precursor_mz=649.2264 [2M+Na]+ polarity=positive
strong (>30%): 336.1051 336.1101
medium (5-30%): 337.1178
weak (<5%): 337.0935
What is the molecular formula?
C15H15N5O3
MS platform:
Bruker timsTOF Pro 2
Collision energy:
20/40 eV combined
CCS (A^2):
287.4
